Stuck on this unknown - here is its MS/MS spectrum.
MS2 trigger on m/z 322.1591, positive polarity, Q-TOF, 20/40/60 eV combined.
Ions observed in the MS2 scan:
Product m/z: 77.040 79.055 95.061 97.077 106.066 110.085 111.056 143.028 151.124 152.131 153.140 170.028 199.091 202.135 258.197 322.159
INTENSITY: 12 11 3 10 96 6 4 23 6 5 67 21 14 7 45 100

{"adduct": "[M+H]+", "formula": "C16H23N3O2S", "smiles": "CCCCn1c(S(=O)(=O)Cc2ncccc2C)nc(C)c1C"}
